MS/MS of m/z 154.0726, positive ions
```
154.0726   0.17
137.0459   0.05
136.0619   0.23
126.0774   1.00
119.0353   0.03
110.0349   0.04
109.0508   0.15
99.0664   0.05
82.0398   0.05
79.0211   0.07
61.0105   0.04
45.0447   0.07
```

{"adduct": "[M+H]+", "formula": "C5H7N5O", "precursor_ion": "C5H8N5O+", "fragments": "136.0619 C5H6N5+, 126.0774 C4H8N5+, 109.0508 C4H5N4+", "neutral_losses": "H2O (water) to 136.0619, CO (carbon monoxide) to 126.0774, CH3NO (formamide (or NH3 + CO)) to 109.0508", "class": "Pyrimidines and pyrimidine derivatives", "name": "FAPy-adenine", "smiles": "n1cnc(N)c(NC=O)c1N", "instrument": "Orbitrap ID-X", "collision_energy": "NCE 30%"}
